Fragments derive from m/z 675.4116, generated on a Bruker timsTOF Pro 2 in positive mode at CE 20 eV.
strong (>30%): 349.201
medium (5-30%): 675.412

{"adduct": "[2M+Na]+", "neutral_mass": "326.2107", "formula": "C19H26N4O", "fragments": "349.201 C19H26N4NaO+", "rdbe": "9"}
